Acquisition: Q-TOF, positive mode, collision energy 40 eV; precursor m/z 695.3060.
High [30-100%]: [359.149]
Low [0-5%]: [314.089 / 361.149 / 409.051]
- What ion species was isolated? [2M+Na]+
- Calc. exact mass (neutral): 336.1586
- Anyone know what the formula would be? C19H20N4O2
- Peak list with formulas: 359.149 C19H20N4NaO2+
- How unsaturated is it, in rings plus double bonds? 12
